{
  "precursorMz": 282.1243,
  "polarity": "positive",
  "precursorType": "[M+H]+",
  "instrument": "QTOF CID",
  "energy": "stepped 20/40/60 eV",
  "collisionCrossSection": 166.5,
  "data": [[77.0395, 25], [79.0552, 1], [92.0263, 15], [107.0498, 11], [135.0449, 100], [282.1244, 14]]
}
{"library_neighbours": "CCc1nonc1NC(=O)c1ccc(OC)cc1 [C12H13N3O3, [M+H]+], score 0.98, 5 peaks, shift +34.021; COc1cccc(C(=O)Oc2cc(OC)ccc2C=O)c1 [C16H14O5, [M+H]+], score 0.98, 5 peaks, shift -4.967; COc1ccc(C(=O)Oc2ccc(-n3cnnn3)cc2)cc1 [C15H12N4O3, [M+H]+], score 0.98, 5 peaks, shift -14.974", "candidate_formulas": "C11H18F3N3S (-1.2 ppm), C16H15N3O2 (+2.1 ppm), C11H15F4N3O (+6.8 ppm); 22 CHNOPSFCl formulas within 10 ppm", "formula": "C16H15N3O2", "fragments": "107.0498 C7H7O+; 77.0395 C6H5+", "diagnostic_ions": "77.0395 = phenyl", "groups": "methoxy; benzene ring; pyridine", "smiles": "CCc1cccnc1-c1noc(-c2ccc(OC)cc2)n1", "name": "3-ethyl-2-[5-(4-methoxyphenyl)-1,2,4-oxadiazol-3-yl]pyridine"}
